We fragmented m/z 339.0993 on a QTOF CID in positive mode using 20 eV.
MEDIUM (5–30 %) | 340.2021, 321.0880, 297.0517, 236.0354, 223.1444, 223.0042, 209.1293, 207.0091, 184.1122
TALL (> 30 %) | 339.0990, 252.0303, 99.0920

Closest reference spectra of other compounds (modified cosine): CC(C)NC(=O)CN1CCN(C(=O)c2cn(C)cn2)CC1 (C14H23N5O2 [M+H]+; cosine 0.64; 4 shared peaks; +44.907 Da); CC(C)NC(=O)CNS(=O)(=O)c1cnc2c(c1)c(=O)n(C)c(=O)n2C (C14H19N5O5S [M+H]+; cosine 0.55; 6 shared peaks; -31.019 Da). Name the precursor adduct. [M+H]+. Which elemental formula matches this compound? C13H17F3N2O3S. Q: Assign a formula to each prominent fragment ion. 297.0517 C10H12F3N2O3S+; 252.0303 C9H9F3NO2S+; 99.0920 C5H11N2+. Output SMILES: Cc1ccc(S(=O)(=O)NCC(=O)NC(C)C)cc1C(F)(F)F. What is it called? 2-[4-methyl-3-(trifluoromethyl)benzenesulfonamido]-N-(propan-2-yl)acetamide.
